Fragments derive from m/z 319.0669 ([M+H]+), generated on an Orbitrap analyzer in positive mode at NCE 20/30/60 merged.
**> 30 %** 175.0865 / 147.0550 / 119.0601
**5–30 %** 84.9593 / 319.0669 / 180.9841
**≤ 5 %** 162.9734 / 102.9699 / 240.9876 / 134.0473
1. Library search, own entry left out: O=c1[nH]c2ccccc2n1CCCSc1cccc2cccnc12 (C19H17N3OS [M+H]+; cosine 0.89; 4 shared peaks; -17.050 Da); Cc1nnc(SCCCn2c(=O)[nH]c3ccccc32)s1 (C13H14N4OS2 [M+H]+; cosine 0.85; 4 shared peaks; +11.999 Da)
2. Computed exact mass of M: 318.0594
3. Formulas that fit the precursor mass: C13H18O5S2 (+0.2 ppm), C16H15ClN2OS (+0.8 ppm), C12H5F3N8 (+2.2 ppm), C8H19ClN4O3S2 (+2.9 ppm), C13H13ClF6 (-4.3 ppm); 39 CHNOPSFCl formulas within 5 ppm
4. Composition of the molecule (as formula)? C16H15ClN2OS
5. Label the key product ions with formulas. 175.0865 C10H11N2O+; 147.0550 C8H7N2O+; 119.0601 C7H7N2+
6. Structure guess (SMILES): O=c1[nH]c2ccccc2n1CCCSc1ccc(Cl)cc1
